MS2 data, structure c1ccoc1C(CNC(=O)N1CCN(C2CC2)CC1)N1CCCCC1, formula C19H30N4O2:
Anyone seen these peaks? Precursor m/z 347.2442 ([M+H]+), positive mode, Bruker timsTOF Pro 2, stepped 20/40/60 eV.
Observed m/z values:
INTENSE (30-100%): 127.124 [C7H15N2+]	262.156 [C14H20N3O2+]	347.245 [C19H31N4O2+]. MODERATE (5-30%): 98.097 [C6H12N+]	136.040 [C7H6NO2+]	153.103 [C8H13N2O+]	221.129 [C12H17N2O2+]. FAINT (0-5%): 72.082 [C4H10N+]	84.069 [C4H8N2+]	84.082 [C5H10N+]	86.097 [C5H12N+]	108.045 [C6H6NO+].
